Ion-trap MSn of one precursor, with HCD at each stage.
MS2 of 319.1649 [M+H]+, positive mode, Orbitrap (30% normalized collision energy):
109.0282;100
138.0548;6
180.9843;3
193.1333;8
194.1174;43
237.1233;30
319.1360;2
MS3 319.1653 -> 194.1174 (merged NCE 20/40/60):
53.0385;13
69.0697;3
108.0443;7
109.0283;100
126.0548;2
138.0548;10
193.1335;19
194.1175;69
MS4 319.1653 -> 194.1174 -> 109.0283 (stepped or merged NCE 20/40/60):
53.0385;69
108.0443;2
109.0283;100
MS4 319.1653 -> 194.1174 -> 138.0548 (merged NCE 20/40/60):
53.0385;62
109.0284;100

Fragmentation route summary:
C17H23N2O4+ -(C6H7NO2)-> C11H16NO2+ -(C5H11N)-> C6H5O2+
C17H23N2O4+ -(C6H7NO2)-> C11H16NO2+ -(C4H8)-> C7H8NO2+
{"formula": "C17H22N2O4", "smiles": "O=C(NCC(C)(C)CNC(=O)c1ccc(C)o1)c1ccc(C)o1"}
